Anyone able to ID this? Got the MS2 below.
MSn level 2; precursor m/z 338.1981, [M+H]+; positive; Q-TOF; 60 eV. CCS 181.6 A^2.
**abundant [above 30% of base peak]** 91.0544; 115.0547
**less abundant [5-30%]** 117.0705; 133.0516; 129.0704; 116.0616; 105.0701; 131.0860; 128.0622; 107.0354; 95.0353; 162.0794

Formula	C19H23N5O
Smiles	COCc1cc(N2CCCC(c3ccccc3)CC2)n2ncnc2n1
